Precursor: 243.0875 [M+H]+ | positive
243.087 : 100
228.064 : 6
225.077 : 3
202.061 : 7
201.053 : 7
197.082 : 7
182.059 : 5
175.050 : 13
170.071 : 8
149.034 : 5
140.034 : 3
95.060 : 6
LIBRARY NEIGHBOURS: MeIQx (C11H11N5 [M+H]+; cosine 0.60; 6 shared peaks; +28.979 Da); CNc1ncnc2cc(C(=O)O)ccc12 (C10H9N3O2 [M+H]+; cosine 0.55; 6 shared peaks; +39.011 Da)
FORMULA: C12H10N4O2
GROUPS: carboxylic acid, pyridine, imidazole, pyrazole
SMILES: Cn1cc(-c2cn3ccc(C(=O)O)cc3n2)cn1
INSTRUMENT: Orbitrap ID-X
COLLISION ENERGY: stepped or merged NCE 20/45/60
